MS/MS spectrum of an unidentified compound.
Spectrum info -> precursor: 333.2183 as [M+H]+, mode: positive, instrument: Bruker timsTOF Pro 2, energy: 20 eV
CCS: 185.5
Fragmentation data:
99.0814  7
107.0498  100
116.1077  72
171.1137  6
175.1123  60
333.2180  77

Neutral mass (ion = [M+H]+): 333.2183 - 1.0073 = 332.2110 Da.
We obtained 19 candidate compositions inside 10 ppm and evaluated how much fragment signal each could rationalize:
C12H28N8OS +1.0 ppm, 75%
C19H28N2O3 +3.1 ppm, 100%
C17H25FN6 -4.4 ppm, 95%
C13H29N6O2P +6.2 ppm, 75%
C12H25FN8O2 +7.7 ppm, 75%
The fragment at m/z 99.0814 argues against C17H25FN6, since only C19H28N2O3 gives a fit, namely C6H11O+.
C19H28N2O3 was retained as the molecular formula: +3.1 ppm, RDBE 7, best fragment agreement.
Product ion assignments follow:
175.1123 C12H15O+, loss of C7H14N2O2
171.1137 C8H15N2O2+, loss of C11H14O
116.1077 C6H14NO+, loss of C13H15NO2
107.0498 C7H7O+, loss of C12H22N2O2; hydroxybenzyl
99.0814 C6H11O+, loss of C13H18N2O2
Give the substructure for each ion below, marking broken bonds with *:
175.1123 *Cc1ccc(OC2CCCC2)cc1
171.1137 *CNC(=O)NC(C)C1CCOC1
116.1077 *NC(C)C1CCOC1
107.0498 *Cc1ccc(O*)cc1
Spectrum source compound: CC(NC(=O)NCc1ccc(OC2CCCC2)cc1)C1CCOC1, C19H28N2O3.
